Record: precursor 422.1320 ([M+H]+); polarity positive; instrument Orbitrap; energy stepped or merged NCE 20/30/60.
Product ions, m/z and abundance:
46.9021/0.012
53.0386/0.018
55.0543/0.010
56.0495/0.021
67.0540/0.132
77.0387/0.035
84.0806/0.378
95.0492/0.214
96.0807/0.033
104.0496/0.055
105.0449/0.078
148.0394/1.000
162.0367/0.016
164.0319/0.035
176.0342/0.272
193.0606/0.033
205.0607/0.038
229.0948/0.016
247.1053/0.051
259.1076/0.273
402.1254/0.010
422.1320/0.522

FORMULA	C20H18F3N3O4
SMILES	O=C(Cn1c(=O)oc2ccccc21)N1CCC(COc2cccc(C(F)(F)F)n2)C1
